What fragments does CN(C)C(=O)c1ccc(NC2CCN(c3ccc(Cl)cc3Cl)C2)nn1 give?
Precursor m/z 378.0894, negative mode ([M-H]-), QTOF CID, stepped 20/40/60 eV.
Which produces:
132.0564 (30, C7H6N3-), 159.9733 (441, C6H4Cl2N-), 164.0833 (172, C8H10N3O-), 165.0784 (49, C7H9N4O-), 205.1095 (111, C10H13N4O-), 305.0366 (54, C14H11Cl2N4-), 334.0391 (53, C15H12Cl2N4O-), 378.0895 (999, C17H18Cl2N5O-)
